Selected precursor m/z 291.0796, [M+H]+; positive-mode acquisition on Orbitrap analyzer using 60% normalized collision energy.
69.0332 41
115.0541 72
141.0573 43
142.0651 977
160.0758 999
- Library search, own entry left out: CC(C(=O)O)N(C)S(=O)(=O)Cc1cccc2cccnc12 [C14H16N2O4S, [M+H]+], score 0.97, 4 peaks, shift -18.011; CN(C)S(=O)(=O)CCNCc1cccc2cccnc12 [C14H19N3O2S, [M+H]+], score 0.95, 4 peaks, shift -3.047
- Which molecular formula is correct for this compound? C14H14N2O3S
- Which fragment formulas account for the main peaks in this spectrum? 142.0651 C10H8N+; 69.0332 C4H5O+
- Top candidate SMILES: O=C(NS(=O)(=O)Cc1cccc2cccnc12)C1CC1
